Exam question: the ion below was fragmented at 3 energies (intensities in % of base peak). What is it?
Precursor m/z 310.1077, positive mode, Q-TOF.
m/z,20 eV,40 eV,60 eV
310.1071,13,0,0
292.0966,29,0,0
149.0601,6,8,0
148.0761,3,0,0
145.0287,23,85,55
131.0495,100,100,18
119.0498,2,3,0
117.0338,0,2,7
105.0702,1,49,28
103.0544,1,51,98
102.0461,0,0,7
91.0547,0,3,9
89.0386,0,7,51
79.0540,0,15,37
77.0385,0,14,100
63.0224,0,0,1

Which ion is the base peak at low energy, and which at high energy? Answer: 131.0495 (C9H7O+) and 77.0385 (C6H5+), respectively.
adduct	[M+H]+
fragments	292.0966 C18H14NO3+; 145.0287 C9H5O2+; 131.0495 C9H7O+; 105.0702 C8H9+; 103.0544 C8H7+; 89.0386 C7H5+; 79.0540 C6H7+; 77.0385 C6H5+
formula	C18H15NO4
smiles	O=C(O)c1ccc(CCNC(=O)c2coc3ccccc23)cc1
